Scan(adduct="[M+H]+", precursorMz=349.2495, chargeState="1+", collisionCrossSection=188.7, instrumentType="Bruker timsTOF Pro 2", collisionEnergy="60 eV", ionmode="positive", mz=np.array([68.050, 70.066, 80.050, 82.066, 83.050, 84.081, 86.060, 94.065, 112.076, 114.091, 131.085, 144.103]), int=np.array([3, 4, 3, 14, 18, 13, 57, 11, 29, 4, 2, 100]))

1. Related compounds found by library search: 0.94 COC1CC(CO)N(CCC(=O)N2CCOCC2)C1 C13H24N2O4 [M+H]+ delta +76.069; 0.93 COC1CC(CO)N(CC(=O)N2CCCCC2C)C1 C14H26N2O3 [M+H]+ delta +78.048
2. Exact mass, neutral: 348.2413
3. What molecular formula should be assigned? C20H32N2O3
4. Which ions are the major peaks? 144.103 C7H14NO2+; 114.091 C6H12NO+; 112.076 C6H10NO+; 94.065 C6H8N+; 86.060 C4H8NO+; 84.081 C5H10N+; 83.050 C5H7O+; 82.066 C5H8N+
5. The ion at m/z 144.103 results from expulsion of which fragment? C13H19NO
6. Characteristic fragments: 70.066 = pyrrolinium (proline/pyrrolidine immonium)
7. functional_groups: amide; alcohol; methoxy; tertiary amine; benzene ring; pyrrolidine
8. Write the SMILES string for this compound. COC1CC(CO)N(CC(=O)NCCc2ccc(C(C)(C)C)cc2)C1
